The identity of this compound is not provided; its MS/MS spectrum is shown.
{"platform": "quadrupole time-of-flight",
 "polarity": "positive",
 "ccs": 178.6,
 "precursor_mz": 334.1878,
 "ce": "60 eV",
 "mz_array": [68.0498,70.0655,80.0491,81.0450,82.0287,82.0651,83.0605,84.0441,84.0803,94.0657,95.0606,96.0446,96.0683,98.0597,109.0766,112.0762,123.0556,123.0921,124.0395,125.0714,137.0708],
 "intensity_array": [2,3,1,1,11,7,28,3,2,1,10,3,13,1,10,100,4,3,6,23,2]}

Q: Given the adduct [M+H]+, what is the neutral mass? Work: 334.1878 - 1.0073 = 333.1805 Da.
22 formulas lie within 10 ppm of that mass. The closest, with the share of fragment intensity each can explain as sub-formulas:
C16H23N5O3 +1.3 ppm, 100%
C13H24FN5O4 -2.1 ppm, 100%
C14H28N3O4P -3.7 ppm, 100%
C11H24ClN9O +3.9 ppm, 100%
C10H24N9O2P +4.4 ppm, 100%
Fragment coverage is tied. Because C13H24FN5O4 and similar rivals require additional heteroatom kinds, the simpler C16H23N5O3 is chosen (+1.3 ppm; RDBE 8).
Formulas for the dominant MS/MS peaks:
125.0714 C6H9N2O+, loss of C10H15N3O2
124.0395 C6H6NO2+, loss of C10H18N4O
112.0762 C6H10NO+, loss of C10H14N4O2
109.0766 C6H9N2+, loss of C10H15N3O3
96.0683 C5H8N2+, loss of C11H16N3O3
95.0606 C5H7N2+, loss of C11H17N3O3
83.0605 C4H7N2+, loss of C12H17N3O3
82.0651 C5H8N+, loss of C11H16N4O3
82.0287 C4H4NO+, loss of C12H20N4O2
Rough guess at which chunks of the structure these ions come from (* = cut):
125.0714 *NCC1OCCN(C)C1*
124.0395 *C(=O)c1c(C)noc1C
112.0762 *CC1OCCN(C)C1*
96.0683 *C(*)c1cncn1C
Record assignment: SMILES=Cc1noc(C)c1C(=O)NCC1OCCN(C)C1c1cncn1C; formula=C16H23N5O3
